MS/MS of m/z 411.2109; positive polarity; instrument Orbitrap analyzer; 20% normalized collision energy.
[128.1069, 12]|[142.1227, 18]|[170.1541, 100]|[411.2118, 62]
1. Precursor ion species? [M+H]+
2. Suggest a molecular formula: C24H30N2O2S
3. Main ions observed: 170.1541 C10H20NO+, 142.1227 C8H16NO+, 128.1069 C7H14NO+
